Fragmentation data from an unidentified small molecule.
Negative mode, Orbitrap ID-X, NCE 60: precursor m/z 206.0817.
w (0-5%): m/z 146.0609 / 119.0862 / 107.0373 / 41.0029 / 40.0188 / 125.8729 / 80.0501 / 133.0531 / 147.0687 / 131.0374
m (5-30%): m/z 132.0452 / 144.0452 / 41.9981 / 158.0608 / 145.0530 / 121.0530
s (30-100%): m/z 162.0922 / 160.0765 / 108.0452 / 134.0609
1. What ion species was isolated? [M-H]-
2. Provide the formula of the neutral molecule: C11H13NO3
3. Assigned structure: O=C(O)c1cc2c([nH]c1=O)CCCCC2
